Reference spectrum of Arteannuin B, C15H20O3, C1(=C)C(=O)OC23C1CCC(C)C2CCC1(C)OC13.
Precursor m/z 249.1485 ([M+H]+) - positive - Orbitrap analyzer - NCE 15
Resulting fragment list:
131.0856:24[C10H11+] 143.0858:14[C11H11+] 145.1013:20[C11H13+] 185.1329:86[C14H17+] 189.0913:100[C12H13O2+] 191.1077:14[C12H15O2+] 195.1180:19[C15H15+] 203.1431:24[C14H19O+] 231.1387:84[C15H19O2+]
